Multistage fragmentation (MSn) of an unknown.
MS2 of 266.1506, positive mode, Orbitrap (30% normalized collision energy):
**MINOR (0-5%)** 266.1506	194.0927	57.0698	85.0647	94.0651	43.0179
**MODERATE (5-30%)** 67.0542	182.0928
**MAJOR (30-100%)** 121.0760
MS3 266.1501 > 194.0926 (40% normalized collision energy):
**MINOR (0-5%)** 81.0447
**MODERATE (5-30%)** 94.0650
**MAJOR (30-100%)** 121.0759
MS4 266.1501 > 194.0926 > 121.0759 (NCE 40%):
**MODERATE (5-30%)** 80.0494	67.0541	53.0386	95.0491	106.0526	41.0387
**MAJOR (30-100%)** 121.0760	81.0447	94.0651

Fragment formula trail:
C13H20N3O3+ -(C4H8O)-> C9H12N3O2+ -(C2H3NO2)-> C7H9N2+
Adduct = [M+H]+
Formula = C13H19N3O3
Smiles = O=C(NOC1CCOCC1)C1CCCc2ccnn21
